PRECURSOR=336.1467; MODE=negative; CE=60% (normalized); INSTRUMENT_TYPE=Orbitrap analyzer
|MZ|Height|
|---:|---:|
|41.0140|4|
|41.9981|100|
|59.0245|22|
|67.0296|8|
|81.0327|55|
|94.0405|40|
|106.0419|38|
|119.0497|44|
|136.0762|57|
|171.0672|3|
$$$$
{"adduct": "[M-H]-", "diagnostic_ions": "41.9981 = cyanate", "formula": "C18H19N5O2", "groups": "phenol, urea, benzene ring, pyridine, pyrazole", "smiles": "O=C(NCCc1ccc(O)cc1)Nc1ccn(Cc2ccccn2)n1"}
